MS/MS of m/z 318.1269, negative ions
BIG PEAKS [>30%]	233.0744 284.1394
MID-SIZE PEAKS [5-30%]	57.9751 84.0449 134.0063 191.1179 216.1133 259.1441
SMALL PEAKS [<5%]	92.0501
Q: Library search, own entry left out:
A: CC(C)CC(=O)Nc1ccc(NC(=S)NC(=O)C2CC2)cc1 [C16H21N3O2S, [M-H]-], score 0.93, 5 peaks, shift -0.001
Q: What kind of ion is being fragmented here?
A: [M-H]-
Q: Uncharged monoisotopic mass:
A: 319.1354
Q: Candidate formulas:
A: C11H22ClN7S (-1.3 ppm), C13H25ClF3NS (-2.1 ppm), C16H21N3O2S (-4.0 ppm); 21 CHNOPSFCl formulas within 5 ppm
Q: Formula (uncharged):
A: C16H21N3O2S
Q: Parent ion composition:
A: C16H20N3O2S-
Q: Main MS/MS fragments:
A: 233.0744 C12H13N2OS-; 84.0449 C4H6NO-; 57.9751 CNS-
Q: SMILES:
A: CC(C)(C)NC(=O)c1ccc(NC(=S)NC(=O)C2CC2)cc1
Q: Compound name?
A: N-tert-butyl-4-{[(cyclopropylcarbonyl)carbamothioyl]amino}benzamide
Q: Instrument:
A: Orbitrap ID-X
Q: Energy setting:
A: 30% (normalized)
